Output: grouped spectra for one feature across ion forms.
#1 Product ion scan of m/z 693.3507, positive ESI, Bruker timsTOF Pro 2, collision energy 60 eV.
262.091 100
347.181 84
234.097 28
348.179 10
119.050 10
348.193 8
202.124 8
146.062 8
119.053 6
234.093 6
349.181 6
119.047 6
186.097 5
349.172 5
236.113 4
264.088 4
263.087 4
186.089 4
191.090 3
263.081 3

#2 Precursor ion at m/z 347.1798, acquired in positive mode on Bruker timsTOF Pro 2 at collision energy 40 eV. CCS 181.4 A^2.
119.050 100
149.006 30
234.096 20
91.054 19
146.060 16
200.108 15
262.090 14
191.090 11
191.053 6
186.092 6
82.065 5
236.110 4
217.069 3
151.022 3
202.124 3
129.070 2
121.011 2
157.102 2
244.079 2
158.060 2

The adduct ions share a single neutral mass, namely 346.1717 from 693.3507 as [2M+H]+; 346.1725 from 347.1798 as [M+H]+.
Question: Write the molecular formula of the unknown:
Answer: C19H26N2O2S
Question: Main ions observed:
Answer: from the [2M+H]+ precursor, 262.091 C14H16NO2S+; 234.093 C13H16NOS+; 202.124 C13H16NO+; 146.062 C6H12NOS+; 119.050 C8H7O+
Question: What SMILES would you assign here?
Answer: O=C1NCCCCC1SCc1cccc(C(=O)N2CCCCC2)c1
